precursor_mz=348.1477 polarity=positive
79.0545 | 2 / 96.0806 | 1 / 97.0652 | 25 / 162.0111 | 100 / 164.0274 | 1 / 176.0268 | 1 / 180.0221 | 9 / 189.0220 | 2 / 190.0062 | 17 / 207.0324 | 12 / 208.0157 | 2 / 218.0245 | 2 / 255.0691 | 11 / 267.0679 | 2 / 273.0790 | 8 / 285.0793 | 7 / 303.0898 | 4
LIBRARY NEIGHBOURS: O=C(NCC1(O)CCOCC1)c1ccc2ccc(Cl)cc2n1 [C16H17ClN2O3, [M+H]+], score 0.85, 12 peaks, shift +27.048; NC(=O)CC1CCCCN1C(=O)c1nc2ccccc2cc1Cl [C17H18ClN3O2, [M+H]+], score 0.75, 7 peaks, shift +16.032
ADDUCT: [M+H]+
CANDIDATE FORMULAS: C15H25NO6S (+0.5 ppm), C18H22ClN3O2 (+1.1 ppm), C15H26Cl2F3N (+2.8 ppm), C10H20F3N5O5 (-3.5 ppm), C10H23F2N5O4S (-10.0 ppm); 63 CHNOPSFCl formulas within 10 ppm
FORMULA: C18H22ClN3O2
FRAGMENTS: 255.0691 C15H12ClN2+, 207.0324 C10H8ClN2O+, 190.0062 C10H5ClNO+, 162.0111 C9H5ClN+, 97.0652 C6H9O+
SMILES: CN(C)C1(CNC(=O)c2ccc3ccc(Cl)cc3n2)CCOCC1
INSTRUMENT: Bruker timsTOF Pro 2
COLLISION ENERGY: 40 eV
CCS: 185.5
